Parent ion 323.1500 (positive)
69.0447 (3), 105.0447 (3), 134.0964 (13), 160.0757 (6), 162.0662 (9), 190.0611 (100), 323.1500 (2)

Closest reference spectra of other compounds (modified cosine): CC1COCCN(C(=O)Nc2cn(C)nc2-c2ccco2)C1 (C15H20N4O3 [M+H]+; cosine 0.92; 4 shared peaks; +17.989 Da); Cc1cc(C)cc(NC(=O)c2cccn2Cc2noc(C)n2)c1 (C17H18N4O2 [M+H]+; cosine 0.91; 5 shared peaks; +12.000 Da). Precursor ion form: [M+H]+. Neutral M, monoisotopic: 322.1430. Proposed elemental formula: C18H18N4O2. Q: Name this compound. 2-METHYL-1-{1-[(5-METHYL-1,2,4-OXADIAZOL-3-YL)METHYL]-1H-PYRROLE-2-CARBONYL}-2,3-DIHYDRO-1H-INDOLE. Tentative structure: Cc1nc(Cn2cccc2C(=O)N2c3ccccc3CC2C)no1. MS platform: Orbitrap ID-X. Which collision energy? NCE 20%.
